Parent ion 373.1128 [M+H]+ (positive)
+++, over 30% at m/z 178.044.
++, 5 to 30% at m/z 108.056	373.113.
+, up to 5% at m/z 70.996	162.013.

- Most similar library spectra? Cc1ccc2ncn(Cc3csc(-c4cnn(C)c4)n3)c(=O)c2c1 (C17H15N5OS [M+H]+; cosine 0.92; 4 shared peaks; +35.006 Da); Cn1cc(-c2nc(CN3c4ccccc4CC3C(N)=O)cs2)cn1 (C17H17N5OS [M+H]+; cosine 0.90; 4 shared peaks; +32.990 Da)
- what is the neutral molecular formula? C21H16N4OS
- Number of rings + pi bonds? 16
- Enter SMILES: Cn1cc(-c2nc(COc3ccc(-c4ccc(C#N)cc4)cc3)cs2)cn1
- Instrument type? Bruker timsTOF Pro 2
- Which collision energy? 20/40/60 eV combined
- CCS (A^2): 200.2
